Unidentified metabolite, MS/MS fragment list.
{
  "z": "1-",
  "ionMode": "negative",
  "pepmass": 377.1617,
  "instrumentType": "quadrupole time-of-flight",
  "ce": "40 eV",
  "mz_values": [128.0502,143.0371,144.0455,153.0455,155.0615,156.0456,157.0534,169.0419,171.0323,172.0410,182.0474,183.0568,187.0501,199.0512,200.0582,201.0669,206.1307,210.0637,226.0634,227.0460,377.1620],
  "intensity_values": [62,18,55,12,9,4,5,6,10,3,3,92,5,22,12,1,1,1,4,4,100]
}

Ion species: [M-H]-. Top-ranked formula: C21H22N4O3. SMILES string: c1ccc(C2CCCN2C(=O)CNC(=O)c2cnc3ccccc3c2O)n1C.
